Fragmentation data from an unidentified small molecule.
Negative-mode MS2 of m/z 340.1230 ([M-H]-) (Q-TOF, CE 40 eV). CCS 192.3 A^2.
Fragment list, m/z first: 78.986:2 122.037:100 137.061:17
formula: C16H23NO5S
smiles: c1(OCCC(=O)NC2(C)CCS(=O)(=O)C2)ccc(C)cc1OC
